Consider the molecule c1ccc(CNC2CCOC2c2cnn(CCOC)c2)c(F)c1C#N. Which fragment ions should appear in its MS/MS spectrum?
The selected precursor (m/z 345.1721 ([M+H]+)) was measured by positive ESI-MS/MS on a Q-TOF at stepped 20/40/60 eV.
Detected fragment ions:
ions <- data.frame(masses = c(107.0305, 134.0413, 180.1141, 189.0833, 211.1325, 219.0938, 315.1627, 345.1743),
  heights = c(0.06, 0.44, 0.05, 0.03, 0.08, 0.04, 0.05, 1.00),
  ann = c("C7H4F+", "C8H5FN+", NA, "C11H10FN2+", NA, "C12H12FN2O+", "C17H20FN4O+", "C18H22FN4O2+"))
Collision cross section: 175.3
